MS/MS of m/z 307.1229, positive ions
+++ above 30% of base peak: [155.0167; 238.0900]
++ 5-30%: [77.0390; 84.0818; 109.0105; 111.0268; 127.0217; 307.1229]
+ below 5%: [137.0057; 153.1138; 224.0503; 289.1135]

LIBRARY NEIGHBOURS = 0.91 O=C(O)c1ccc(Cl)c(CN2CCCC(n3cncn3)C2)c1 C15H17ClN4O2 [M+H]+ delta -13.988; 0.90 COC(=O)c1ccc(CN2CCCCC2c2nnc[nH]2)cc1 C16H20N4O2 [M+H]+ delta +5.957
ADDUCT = [M+H]+
NEUTRAL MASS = 306.1150
CANDIDATE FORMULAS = C14H18N4O2S (+1.9 ppm), C11H22ClF3N2S (+3.9 ppm), C13H23ClN2O2S (-4.1 ppm), C15H19N2O3P (+7.5 ppm), C18H20ClFO (-10.0 ppm); 44 CHNOPSFCl formulas within 10 ppm
FORMULA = C14H18N4O2S
FRAGMENTS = 238.0900 C12H16NO2S+; 155.0167 C7H7O2S+; 127.0217 C6H7OS+; 111.0268 C6H7S+; 84.0818 C5H10N+
NAME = 5-methyl-4-{[3-(1H-1,2,4-triazol-1-yl)piperidin-1-yl]methyl}thiophene-2-carboxylic acid
SMILES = Cc1sc(C(=O)O)cc1CN1CCCC(n2cncn2)C1
INSTRUMENT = Bruker timsTOF Pro 2
COLLISION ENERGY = stepped 20/40/60 eV
CCS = 170.6
